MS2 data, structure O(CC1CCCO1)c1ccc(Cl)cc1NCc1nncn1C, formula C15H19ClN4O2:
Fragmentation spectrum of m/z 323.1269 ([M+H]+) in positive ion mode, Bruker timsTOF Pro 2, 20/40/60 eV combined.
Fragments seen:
MAJOR [>30%]: 84.0566 / 156.0218 / 240.0794 / 323.1275. MODERATE [5-30%]: 111.0002 / 128.0268 / 129.0110 / 196.0535.
Collision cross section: 171.2
